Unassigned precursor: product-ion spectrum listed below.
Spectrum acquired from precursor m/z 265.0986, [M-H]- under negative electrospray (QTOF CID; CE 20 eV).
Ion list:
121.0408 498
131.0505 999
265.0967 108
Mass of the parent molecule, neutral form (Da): 266.1055
State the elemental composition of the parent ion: C16H13N2O2-
Fragment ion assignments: 131.0505 C9H7O-, 121.0408 C6H5N2O-
Fragment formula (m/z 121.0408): C6H5N2O-
Which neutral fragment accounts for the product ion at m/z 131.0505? C7H6N2O
What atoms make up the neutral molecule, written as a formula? C16H14N2O2
Count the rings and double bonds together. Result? 11
Substructures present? amide, benzene ring, pyridine, furan
Top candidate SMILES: c1cccc2cc(CCNC(=O)c3ccncc3)oc12
